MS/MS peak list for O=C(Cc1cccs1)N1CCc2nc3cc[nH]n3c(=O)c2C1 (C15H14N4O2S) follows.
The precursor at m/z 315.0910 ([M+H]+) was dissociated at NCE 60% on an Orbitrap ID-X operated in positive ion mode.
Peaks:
**big peaks [30-100%]** 80.049; 97.010; 146.071; 162.066; 174.066
**mid-size peaks [5-30%]** 67.029; 81.057; 91.054; 117.057; 118.065; 119.060; 120.055; 125.005; 132.055; 147.055; 165.065
